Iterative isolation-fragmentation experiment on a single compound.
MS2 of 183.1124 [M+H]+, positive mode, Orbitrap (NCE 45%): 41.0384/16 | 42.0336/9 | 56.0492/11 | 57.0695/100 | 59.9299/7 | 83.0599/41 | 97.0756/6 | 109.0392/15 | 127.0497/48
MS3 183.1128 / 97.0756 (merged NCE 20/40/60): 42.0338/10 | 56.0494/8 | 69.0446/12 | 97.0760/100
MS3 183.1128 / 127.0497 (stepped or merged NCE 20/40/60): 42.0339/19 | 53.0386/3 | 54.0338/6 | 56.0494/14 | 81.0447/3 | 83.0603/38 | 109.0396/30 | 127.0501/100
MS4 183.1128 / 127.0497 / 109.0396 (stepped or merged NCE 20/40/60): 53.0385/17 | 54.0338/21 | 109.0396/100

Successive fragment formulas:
C9H15N2O2+, minus C4H6O2 gives C5H9N2+
C9H15N2O2+, minus C4H8 gives C5H7N2O2+, minus H2O gives C5H5N2O+
Question: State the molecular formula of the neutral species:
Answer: C9H14N2O2
Question: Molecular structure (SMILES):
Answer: Cc1nn(CCC(=O)O)c(C)c1C
